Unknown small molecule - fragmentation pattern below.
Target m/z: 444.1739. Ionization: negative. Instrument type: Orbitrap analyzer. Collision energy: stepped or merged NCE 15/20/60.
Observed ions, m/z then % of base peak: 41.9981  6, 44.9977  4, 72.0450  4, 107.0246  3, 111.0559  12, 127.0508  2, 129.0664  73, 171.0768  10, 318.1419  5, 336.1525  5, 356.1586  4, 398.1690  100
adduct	[M+HCOO]-
formula	C19H24F3N3O3
smiles	CC(=O)N1CC(O)CC1C(=O)NC1CN(CC(F)(F)F)CC1c1ccccc1
